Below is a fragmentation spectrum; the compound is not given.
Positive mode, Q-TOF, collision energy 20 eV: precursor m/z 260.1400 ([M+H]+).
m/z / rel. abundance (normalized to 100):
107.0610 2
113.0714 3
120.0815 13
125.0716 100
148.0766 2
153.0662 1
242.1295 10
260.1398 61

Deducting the [M+H]+ adduct from the precursor gives 260.1400 - 1.0073 = 259.1327 Da.
Filtering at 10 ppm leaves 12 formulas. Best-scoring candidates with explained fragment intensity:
C11H18FN3O3 -1.9 ppm, 99%
C14H17N3O2 +2.5 ppm, 100%
C7H14FN9O +8.4 ppm, 99%
Top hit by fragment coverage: C14H17N3O2 [+2.5 ppm, RDBE 8]
Product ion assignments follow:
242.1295 C14H16N3O+, loss of water (H2O)
125.0716 C6H9N2O+, loss of C8H9NO
120.0815 C8H10N+, loss of C6H8N2O2
This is 2-[4-(2-hydroxyethyl)-1H-pyrazol-1-yl]-N-(3-methylphenyl)acetamide (C14H17N3O2): Cc1cccc(NC(=O)Cn2cc(CCO)cn2)c1
